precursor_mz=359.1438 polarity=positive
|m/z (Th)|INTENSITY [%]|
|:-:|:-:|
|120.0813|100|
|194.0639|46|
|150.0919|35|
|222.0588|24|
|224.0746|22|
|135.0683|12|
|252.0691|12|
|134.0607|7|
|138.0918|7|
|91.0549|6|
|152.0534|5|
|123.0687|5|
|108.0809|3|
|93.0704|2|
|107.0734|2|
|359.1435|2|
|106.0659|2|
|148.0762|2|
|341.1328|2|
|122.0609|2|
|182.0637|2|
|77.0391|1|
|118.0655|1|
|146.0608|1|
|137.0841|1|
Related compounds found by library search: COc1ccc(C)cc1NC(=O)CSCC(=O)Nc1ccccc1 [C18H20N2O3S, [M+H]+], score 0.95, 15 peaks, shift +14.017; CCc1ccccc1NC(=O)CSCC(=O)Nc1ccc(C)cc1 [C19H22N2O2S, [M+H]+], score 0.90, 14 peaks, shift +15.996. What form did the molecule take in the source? [M+H]+. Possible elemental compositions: C19H22N2O3S (+3.9 ppm), C15H28ClFO4S (-4.4 ppm), C18H21F3O4 (-7.5 ppm); 86 CHNOPSFCl formulas within 10 ppm. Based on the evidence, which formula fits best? C19H22N2O3S. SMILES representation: COc1ccc(C)cc1NC(=O)CSCC(=O)Nc1ccc(C)cc1. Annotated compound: N-(2-methoxy-5-methylphenyl)-2-({[(4-methylphenyl)carbamoyl]methyl}sulfanyl)acetamide. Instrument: Bruker timsTOF Pro 2. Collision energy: stepped 20/40/60 eV. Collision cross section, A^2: 194.7.
